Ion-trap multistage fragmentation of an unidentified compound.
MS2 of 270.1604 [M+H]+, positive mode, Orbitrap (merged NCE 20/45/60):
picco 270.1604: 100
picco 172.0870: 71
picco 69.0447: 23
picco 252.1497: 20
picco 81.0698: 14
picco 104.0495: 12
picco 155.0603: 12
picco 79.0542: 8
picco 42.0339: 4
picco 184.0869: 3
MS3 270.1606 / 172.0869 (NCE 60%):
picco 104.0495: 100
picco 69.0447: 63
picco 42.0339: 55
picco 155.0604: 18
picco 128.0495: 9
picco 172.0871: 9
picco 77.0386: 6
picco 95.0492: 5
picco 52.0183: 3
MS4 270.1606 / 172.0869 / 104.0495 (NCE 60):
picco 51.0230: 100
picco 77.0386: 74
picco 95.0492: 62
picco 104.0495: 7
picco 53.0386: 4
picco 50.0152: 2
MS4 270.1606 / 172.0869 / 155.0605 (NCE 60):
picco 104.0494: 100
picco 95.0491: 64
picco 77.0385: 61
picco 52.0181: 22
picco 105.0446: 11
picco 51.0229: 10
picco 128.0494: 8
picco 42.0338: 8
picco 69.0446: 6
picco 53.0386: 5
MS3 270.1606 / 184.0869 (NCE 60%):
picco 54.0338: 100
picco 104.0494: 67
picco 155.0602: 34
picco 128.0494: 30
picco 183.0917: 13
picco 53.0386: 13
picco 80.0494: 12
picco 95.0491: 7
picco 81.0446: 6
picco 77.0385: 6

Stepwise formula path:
C16H20N3O+, minus C6H10O gives C10H10N3+, minus H3N gives C10H7N2+
C16H20N3O+, minus C5H10O gives C11H10N3+
What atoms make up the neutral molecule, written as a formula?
C16H19N3O
Deduced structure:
OC1CCCCC1Nc1ccnc(-c2ccccc2)n1
